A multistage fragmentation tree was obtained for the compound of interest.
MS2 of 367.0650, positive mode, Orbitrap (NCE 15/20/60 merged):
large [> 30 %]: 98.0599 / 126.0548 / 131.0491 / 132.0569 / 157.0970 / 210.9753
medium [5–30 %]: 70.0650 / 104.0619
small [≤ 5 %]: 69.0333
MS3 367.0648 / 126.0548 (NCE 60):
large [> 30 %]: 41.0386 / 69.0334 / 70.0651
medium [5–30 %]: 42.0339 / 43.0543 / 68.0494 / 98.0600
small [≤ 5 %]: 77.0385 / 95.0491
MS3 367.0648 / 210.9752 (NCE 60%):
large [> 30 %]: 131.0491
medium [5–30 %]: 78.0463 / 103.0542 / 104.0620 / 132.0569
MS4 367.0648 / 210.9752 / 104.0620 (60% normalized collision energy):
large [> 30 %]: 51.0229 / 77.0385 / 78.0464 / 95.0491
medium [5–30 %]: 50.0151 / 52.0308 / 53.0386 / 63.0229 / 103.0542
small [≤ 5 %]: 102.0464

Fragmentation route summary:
C16H20BrN2O3+, minus C10H12BrNO gives C6H8NO2+
C16H20BrN2O3+, minus C7H12N2O2 gives C9H8BrO+, minus CBrO gives C8H8+
Question: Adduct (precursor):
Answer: [M+H]+
Question: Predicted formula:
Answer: C16H19BrN2O3
Question: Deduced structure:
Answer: CN(C(=O)CN1CCCC1=O)C1CCOc2ccc(Br)cc21
